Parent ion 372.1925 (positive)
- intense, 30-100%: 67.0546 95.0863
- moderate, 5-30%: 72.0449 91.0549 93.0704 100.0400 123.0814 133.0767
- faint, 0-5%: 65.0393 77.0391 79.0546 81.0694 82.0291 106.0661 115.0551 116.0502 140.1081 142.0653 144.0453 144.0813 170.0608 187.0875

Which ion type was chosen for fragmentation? [M+H]+
Neutral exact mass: 371.1845
Formula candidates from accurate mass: C20H25N3O4 (+1.9 ppm), C20H28ClF2NO (+6.7 ppm), C17H26F5NO2 (-8.5 ppm), C25H25NO2 (-8.9 ppm); 60 CHNOPSFCl formulas within 10 ppm
Formula: C20H25N3O4
Assign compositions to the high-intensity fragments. 133.0767 C8H9N2+, 95.0863 C7H11+, 93.0704 C7H9+, 91.0549 C7H7+, 67.0546 C5H7+
What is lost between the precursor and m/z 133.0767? C12H17NO4
Connectivity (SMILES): O=C(CCc1nc(-c2ccc(C)cc2)no1)NC1CCCCCC1C(=O)O
MS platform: Bruker timsTOF Pro 2
CE: 60 eV
Collision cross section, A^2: 196.6
